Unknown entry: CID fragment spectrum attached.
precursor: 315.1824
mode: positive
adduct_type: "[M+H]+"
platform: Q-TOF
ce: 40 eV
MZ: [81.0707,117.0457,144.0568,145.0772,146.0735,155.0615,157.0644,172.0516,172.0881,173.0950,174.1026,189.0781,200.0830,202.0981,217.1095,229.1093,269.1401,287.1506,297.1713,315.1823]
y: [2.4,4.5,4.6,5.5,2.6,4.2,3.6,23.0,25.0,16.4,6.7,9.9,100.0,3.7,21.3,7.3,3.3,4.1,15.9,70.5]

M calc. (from [M+H]+): 315.1824 - 1.0073 = 314.1751 Da
27 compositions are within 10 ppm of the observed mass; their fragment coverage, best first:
C17H22N4O2 +2.7 ppm, 100%
C15H27N2O3P -2.6 ppm, 93%
C8H24FN8O2P +2.3 ppm, 85%
Most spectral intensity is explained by C17H22N4O2; it sits at +2.7 ppm with RDBE 9.
Observed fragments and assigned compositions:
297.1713 C17H21N4O+, loss of water (H2O)
217.1095 C11H13N4O+, loss of C6H10O
200.0830 C11H10N3O+, loss of C6H13NO
172.0881 C10H10N3+, loss of C7H13NO2
172.0516 C9H6N3O+, loss of C8H17NO
Matched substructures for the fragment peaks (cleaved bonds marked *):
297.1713 *C1CCCC1CNC(=O)c1ccc2c(NCC)ncnc2c1
217.1095 *NC(=O)c1ccc2c(NCC)ncnc2c1
200.0830 *C(=O)c1ccc2c(NCC)ncnc2c1
172.0881 *c1ccc2c(NCC)ncnc2c1
The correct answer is 4-(ethylamino)-N-{[(1R,2S)-2-hydroxycyclopentyl]methyl}quinazoline-7-carboxamide, C17H22N4O2, SMILES n1cnc2cc(C(=O)NCC3CCCC3O)ccc2c1NCC.
